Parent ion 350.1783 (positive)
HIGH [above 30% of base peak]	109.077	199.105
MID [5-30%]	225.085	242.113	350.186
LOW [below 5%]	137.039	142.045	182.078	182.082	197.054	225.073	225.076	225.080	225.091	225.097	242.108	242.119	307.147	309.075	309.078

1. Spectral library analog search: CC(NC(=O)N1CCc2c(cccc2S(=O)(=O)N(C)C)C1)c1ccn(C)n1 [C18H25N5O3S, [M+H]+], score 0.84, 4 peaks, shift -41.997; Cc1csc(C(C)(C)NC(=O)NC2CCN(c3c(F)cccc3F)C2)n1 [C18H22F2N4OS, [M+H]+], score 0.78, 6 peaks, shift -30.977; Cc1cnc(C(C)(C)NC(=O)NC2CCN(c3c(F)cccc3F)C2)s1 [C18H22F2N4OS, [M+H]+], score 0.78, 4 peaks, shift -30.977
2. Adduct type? [M+H]+
3. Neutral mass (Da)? 349.1714
4. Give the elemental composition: C17H21F2N5O
5. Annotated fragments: 242.113 C11H14F2N3O+; 225.085 C11H11F2N2O+; 199.105 C10H13F2N2+; 109.077 C6H9N2+
6. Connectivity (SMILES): CC(NC(=O)NC1CCN(c2ccc(F)cc2F)C1)c1cnn(C)c1
7. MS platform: Bruker timsTOF Pro 2
8. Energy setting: 20 eV
9. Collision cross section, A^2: 182.5
